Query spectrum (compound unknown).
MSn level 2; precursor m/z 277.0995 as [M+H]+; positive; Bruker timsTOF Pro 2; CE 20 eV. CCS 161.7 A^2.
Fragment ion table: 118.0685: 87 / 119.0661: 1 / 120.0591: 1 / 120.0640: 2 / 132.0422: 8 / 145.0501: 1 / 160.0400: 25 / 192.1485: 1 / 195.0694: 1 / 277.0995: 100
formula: C14H16N2O2S
smiles: O=C(Cc1noc2ccccc12)N1CCCSCC1
